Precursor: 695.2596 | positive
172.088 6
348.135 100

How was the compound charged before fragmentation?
[2M+H]+
Elemental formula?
C20H17N3O3
Major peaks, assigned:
348.135 C20H18N3O3+; 172.088 C10H10N3+
Structure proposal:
O=C(Cc1ccc2c(c1)OCCO2)Nc1cnc(-c2ccccc2)nc1
MS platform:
Bruker timsTOF Pro 2
Collision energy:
20/40/60 eV combined
Collision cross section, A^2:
264.7
